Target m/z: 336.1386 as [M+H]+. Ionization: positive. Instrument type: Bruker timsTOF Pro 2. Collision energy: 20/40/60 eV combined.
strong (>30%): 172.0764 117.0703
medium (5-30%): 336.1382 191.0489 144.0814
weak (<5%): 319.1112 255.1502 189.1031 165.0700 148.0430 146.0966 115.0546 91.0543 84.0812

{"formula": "C16H21N3O3S", "smiles": "Cc1ccc2[nH]c(C(=O)N3CCCC3CS(N)(=O)=O)cc2c1C"}
